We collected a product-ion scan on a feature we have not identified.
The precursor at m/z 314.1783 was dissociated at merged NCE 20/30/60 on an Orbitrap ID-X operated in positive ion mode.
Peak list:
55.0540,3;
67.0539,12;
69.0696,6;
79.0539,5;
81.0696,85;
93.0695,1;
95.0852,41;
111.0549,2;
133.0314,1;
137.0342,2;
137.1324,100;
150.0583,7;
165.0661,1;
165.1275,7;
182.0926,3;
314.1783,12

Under [M+H]+, neutral M equals 314.1783 - 1.0073 = 313.1710 Da.
Formula: C16H27NO3S, -0.5 ppm, RDBE 4 (one of 12 candidates at 5 ppm).
Fragment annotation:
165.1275 C11H17O+, loss of C5H11NO2S
150.0583 C5H12NO2S+, loss of C11H16O
137.1324 C10H17+, loss of C6H11NO3S
95.0852 C7H11+, loss of C9H17NO3S
81.0696 C6H9+, loss of C10H19NO3S
69.0696 C5H9+, loss of C11H19NO3S
67.0539 C5H7+, loss of C11H21NO3S
These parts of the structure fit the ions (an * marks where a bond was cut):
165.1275 *C(=O)C1CCC2CCCCC2C1
150.0583 *NC1CCS(=O)(=O)CC1
137.1324 *C1CCC2CCCCC2C1
81.0696 *C1CCCCC1*
The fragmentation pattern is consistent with O=C(NC1CCS(=O)(=O)CC1)C1CCC2CCCCC2C1, formula C16H27NO3S.
